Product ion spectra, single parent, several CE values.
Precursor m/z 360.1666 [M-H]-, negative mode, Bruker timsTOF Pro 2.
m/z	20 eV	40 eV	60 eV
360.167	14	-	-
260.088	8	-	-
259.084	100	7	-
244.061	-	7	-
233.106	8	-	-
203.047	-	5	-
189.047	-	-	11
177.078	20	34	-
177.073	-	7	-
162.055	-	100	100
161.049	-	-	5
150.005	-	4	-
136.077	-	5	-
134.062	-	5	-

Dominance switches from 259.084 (C12H11N4O3-) to 162.055 (C9H8NO2-) across the collision energy range.
FORMULA	C17H23N5O4
SMILES	Cn1c(=O)n(C)c2nc(NC(=O)CCC(=O)N3CCCC3CO)ccc21
